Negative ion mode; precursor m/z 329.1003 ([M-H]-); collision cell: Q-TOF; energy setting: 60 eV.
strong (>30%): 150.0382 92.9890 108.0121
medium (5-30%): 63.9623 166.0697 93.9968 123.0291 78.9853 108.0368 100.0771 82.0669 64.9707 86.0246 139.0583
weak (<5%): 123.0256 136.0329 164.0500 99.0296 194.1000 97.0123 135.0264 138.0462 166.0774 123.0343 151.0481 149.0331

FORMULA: C14H22N2O3S2
SMILES: CNS(=O)(=O)CC(=O)N(Cc1cc2c(s1)CCC2)C(C)C
